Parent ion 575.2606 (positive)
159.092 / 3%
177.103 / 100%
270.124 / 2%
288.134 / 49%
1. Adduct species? [2M+H]+
2. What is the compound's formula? C15H17N3O3
3. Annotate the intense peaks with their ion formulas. 288.134 C15H18N3O3+, 177.103 C10H13N2O+
4. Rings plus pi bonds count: 9
5. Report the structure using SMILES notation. O=C1CCC(C(=O)Nc2ccccc2N2CCCC2=O)N1
6. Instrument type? Bruker timsTOF Pro 2
7. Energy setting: 20/40/60 eV combined
8. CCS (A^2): 218.9
